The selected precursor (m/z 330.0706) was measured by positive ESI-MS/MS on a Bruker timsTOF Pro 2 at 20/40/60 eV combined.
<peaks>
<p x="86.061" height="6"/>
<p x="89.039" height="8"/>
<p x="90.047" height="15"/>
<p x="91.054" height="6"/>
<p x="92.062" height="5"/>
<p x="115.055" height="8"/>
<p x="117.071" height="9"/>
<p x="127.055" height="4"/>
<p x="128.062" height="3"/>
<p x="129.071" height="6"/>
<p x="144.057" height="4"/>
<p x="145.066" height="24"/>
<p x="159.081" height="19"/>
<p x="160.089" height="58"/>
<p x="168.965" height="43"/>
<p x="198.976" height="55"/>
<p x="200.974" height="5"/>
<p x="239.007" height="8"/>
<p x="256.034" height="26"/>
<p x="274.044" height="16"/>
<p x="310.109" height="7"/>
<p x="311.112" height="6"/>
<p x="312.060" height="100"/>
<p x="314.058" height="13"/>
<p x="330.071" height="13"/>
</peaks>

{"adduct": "[M+H]+", "formula": "C14H20BrNO3", "precursor_ion": "C14H21BrNO3+", "fragments": "312.060 C14H19BrNO2+, 198.976 C8H8BrO+, 160.089 C11H12O+", "name": "N-{2-[(5-bromo-2-methoxyphenyl)methyl]-3-hydroxypropyl}propanamide", "smiles": "CCC(=O)NCC(CO)Cc1cc(Br)ccc1OC"}
